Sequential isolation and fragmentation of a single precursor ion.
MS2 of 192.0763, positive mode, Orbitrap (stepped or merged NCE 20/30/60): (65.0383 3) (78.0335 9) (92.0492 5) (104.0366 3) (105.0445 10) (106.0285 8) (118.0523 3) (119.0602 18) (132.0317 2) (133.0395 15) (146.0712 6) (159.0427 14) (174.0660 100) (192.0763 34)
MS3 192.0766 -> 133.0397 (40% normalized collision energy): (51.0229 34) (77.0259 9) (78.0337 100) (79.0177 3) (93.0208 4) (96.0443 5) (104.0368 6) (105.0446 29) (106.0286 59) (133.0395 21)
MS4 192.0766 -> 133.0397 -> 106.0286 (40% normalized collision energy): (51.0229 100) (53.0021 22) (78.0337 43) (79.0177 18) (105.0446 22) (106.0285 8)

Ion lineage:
C9H10N3O2+ -(C2H5NO)-> C7H5N2O+ -(CHN)-> C6H4NO+
Adduct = [M+H]+
Formula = C9H9N3O2
Smiles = c1[nH]cc(-c2cnn(C)c2)c1C(=O)O
